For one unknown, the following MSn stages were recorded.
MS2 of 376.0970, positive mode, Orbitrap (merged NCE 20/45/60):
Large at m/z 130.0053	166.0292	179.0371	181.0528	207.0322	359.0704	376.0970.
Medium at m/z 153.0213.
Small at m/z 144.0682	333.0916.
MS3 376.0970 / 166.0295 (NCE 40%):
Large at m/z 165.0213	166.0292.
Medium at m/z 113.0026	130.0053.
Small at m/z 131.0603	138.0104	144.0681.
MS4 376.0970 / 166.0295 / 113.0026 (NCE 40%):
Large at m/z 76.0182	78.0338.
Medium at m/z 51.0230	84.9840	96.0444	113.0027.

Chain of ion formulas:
C17H16ClFN5O2+, minus C9H11ClN4 gives C8H5FNO2+
1. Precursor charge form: [M+H]+
2. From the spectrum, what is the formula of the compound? C17H15ClFN5O2
3. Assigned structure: CCc1nc2ccc(Cl)cn2c1C(=O)Nc1ccc(F)c(NC(N)=O)c1
